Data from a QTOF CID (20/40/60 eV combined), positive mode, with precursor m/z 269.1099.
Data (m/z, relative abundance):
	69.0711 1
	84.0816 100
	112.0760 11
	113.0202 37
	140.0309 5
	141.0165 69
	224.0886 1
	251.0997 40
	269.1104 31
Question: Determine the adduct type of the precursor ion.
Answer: [M+H]+
Question: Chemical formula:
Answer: C13H14F2N2O2
Question: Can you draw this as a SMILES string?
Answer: O=C(NC1CCCCNC1=O)c1cc(F)ccc1F
